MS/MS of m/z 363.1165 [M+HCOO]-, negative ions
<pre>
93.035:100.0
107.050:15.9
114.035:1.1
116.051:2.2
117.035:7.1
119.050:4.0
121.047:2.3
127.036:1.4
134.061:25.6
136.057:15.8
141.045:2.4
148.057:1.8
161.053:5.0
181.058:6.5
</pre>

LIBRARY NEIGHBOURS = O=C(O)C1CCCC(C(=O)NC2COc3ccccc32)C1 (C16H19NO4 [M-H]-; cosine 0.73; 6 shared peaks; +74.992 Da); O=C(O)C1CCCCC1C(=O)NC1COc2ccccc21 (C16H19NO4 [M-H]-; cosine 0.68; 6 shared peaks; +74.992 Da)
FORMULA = C17H16F2N2O2
FRAGMENTS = 134.061 C8H8NO-, 107.050 C7H7O-, 93.035 C6H5O-
RDBE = 10
SMILES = c1cc(C(F)F)ccc1CNC(=O)NC1COc2ccccc21
INSTRUMENT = Bruker timsTOF Pro 2
COLLISION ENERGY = 60 eV
CCS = 187.5
